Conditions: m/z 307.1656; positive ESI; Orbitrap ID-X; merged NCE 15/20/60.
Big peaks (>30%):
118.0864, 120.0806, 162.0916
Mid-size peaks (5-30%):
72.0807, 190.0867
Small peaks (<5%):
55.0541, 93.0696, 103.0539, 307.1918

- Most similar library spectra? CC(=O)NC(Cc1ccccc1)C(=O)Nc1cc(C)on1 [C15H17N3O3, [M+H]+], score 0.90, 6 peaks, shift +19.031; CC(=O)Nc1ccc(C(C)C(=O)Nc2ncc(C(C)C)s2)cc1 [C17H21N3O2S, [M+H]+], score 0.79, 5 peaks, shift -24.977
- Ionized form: [M+H]+
- What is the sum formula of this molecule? C16H22N2O4
- Formula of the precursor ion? C16H23N2O4+
- Fragment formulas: 190.0867 C11H12NO2+, 162.0916 C10H12NO+, 120.0806 C8H10N+, 118.0864 C5H12NO2+, 103.0539 C8H7+, 72.0807 C4H10N+, 55.0541 C4H7+
- Compound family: Carboxylic acids and derivatives / Amino acids, peptides, and analogues
- Translate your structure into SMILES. CC(=O)NC(Cc1ccccc1)C(=O)NC(C(=O)O)C(C)C
- What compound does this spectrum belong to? acetyl-phenylalanylvaline
